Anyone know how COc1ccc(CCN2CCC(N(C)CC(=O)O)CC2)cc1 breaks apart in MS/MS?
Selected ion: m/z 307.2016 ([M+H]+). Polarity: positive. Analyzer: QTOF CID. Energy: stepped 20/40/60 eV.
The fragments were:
77.0393	8
79.0550	10
91.0551	3
103.0549	11
105.0705	27
120.0574	7
135.0813	100
218.1548	86
307.2023	23
